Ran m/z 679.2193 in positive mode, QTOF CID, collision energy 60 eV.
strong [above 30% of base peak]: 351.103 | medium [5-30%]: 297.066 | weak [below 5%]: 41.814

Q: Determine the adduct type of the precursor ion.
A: [2M+Na]+
Q: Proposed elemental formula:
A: C14H15F3N4O2
Q: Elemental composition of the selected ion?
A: C28H30F6N8NaO4+
